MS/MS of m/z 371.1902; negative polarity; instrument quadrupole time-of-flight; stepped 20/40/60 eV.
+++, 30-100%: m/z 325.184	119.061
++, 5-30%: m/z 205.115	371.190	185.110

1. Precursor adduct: [M+HCOO]-
2. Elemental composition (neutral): C16H24F2N4O
3. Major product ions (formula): 325.184 C16H23F2N4O-; 205.115 C9H15F2N2O-; 119.061 C7H7N2-
4. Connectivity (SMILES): O=C(NCCC1CCC(F)(F)CC1)NC1CCc2cn[nH]c2C1
5. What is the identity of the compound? 1-[2-(4,4-difluorocyclohexyl)ethyl]-3-(4,5,6,7-tetrahydro-1H-indazol-6-yl)urea
